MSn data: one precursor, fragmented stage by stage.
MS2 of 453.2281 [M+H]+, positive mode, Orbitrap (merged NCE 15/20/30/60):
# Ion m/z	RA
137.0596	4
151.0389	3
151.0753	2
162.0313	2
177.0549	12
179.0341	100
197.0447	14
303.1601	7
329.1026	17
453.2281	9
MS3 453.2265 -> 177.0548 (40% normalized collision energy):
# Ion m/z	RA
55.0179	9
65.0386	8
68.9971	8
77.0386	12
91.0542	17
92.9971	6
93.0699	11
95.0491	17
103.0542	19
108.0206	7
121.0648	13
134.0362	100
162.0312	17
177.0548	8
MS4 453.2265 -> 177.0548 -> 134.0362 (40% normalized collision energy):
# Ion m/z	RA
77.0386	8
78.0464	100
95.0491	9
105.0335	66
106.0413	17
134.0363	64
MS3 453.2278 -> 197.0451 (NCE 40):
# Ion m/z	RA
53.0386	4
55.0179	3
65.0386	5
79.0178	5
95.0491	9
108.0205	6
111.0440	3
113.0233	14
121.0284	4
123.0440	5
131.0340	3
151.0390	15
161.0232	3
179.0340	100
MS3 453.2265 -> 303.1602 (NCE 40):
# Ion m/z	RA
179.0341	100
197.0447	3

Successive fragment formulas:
C27H33O6+ -(C17H24O3)-> C10H9O3+ -(C2H3O)-> C8H6O2+
C27H33O6+ -(C9H10O2)-> C18H23O4+
Formula: C27H32O6
Class: Flavans
Np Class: Shikimates and Phenylpropanoids > Flavonoids
Name: (2S)-2'-methoxykurarinone
Smiles: C=C(C)C(CC=C(C)C)Cc1c(O)cc(OC)c2c1OC(c1ccc(O)cc1OC)CC2=O
Main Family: Fabaceae
